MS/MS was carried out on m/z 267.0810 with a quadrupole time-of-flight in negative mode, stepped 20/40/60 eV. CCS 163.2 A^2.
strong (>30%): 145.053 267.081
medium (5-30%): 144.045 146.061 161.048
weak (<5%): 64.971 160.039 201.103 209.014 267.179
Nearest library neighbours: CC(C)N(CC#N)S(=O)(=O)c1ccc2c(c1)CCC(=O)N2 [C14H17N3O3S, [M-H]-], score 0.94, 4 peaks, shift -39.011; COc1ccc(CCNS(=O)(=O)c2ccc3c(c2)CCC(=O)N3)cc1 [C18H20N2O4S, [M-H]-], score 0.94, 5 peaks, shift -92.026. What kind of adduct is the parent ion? [M-H]-. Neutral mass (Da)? 268.0882. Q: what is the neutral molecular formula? C12H16N2O3S. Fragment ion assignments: 146.061 C9H8NO-, 145.053 C9H7NO-, 144.045 C9H6NO-. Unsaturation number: 6. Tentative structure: CCCNS(=O)(=O)c1ccc2c(c1)CCC(=O)N2.
